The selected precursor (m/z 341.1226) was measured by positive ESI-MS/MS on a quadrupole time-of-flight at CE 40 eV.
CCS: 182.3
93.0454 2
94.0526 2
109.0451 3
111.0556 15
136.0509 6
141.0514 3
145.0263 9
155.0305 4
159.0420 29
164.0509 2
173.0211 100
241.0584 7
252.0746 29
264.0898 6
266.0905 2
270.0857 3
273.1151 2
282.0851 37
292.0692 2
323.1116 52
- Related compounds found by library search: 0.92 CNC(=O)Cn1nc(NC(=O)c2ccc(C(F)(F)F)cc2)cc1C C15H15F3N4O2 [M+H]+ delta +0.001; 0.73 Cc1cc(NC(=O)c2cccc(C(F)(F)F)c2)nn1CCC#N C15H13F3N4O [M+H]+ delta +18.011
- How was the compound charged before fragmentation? [M+H]+
- Neutral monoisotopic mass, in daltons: 340.1147
- Which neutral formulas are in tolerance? C11H25N4O2PS2 (-1.0 ppm), C15H15F3N4O2 (+1.8 ppm), C12H22ClFN4O2S (+5.1 ppm); 76 CHNOPSFCl formulas within 10 ppm
- Which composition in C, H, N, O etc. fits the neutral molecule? C15H15F3N4O2
- Annotate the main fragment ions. 323.1116 C15H14F3N4O+, 282.0851 C13H11F3N3O+, 270.0857 C12H11F3N3O+, 252.0746 C12H9F3N3+, 173.0211 C8H4F3O+, 155.0305 C8H5F2O+, 145.0263 C7H4F3+, 136.0509 C6H6N3O+
- Losses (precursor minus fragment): H2O (water) to 323.1116
- Substructure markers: 109.0451 = fluorobenzyl
- how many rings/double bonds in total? 9
- Top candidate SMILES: CNC(=O)Cn1nc(NC(=O)c2ccc(C(F)F)c(F)c2)cc1C
